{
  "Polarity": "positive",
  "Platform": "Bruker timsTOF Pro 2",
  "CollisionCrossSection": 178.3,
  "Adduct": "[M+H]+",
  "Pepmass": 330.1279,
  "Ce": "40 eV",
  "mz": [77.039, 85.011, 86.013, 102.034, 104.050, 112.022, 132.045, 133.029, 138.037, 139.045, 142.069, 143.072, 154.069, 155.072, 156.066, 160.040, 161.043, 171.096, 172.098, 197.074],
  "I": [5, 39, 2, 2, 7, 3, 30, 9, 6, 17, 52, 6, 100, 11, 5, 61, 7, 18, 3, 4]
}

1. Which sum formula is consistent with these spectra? C17H19N3O2S
2. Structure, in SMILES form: c1ccc2c(CC(=O)NCCc3csc(C(C)C)n3)noc2c1
3. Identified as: 2-(1,2-benzoxazol-3-yl)-N-{2-[2-(propan-2-yl)-1,3-thiazol-4-yl]ethyl}acetamide
